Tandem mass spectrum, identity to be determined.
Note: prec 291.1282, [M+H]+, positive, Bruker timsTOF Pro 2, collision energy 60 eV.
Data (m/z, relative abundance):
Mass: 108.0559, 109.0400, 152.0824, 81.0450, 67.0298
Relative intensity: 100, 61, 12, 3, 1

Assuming [M+H]+, what neutral mass results? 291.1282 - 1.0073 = 290.1209 Da.
At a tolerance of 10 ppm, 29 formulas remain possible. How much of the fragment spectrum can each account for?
C9H13F3N8 -2.1 ppm, 100%
C14H24ClO2P +2.3 ppm, 100%
C14H18N4OS +2.7 ppm, 100%
C10H18N4O6 -5.9 ppm, 100%
Equally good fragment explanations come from C14H18N4OS and C9H13F3N8. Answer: C14H18N4OS, with +2.7 ppm error and RDBE 8.
Fragment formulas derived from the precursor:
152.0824 C7H10N3O+, loss of C7H9NS
109.0400 C5H5N2O+, loss of C9H14N2S
108.0559 C5H6N3+, loss of C9H13NOS
81.0450 C4H5N2+, loss of C10H14N2OS
Assign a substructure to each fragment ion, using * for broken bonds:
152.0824 *CCNC(=O)c1cc(C)n[nH]1
109.0400 *C(=O)c1cc(C)n[nH]1
81.0450 *c1cc(C)n[nH]1
Answer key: 3-methyl-N-(2-{4H,5H,6H,7H-thieno[3,2-c]pyridin-5-yl}ethyl)-1H-pyrazole-5-carboxamide (C14H18N4OS); SMILES Cc1cc(C(=O)NCCN2CCc3sccc3C2)[nH]n1
